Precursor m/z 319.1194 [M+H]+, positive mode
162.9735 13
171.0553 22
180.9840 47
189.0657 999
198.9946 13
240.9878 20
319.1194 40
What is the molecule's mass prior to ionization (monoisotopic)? 318.1117. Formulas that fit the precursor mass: C15H23FO2S2 (-0.7 ppm), C18H14N4O2 (+1.4 ppm), C14H19FO7 (+2.0 ppm), C18H22OS2 (+2.9 ppm), C8H20F2N6OS2 (+4.1 ppm); 32 CHNOPSFCl formulas within 5 ppm. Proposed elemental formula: C18H14N4O2. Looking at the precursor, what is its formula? C18H15N4O2+. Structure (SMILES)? COc1ccccc1-c1noc(-c2cc(-c3ccccc3)n[nH]2)n1. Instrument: Orbitrap ID-X. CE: NCE 20.
